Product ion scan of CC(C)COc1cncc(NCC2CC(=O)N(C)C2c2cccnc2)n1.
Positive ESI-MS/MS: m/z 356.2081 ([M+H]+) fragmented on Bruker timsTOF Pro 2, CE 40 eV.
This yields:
- dominant [above 30% of base peak]: 124.051 [C5H6N3O+] 177.103 [C10H13N2O+]
- intermediate [5-30%]: 92.050 [C6H6N+] 118.065 [C8H8N+] 119.073 [C8H9N+] 130.066 [C9H8N+] 132.082 [C9H10N+] 146.061 [C9H8NO+] 227.094 [C12H11N4O+] 255.123 [C14H15N4O+] 269.102 [C14H13N4O2+] 300.145 [C15H18N5O2+]
- minor [below 5%]: 120.080 [C8H10N+] 189.100 241.106 [C13H13N4O+] 243.123 [C13H15N4O+]
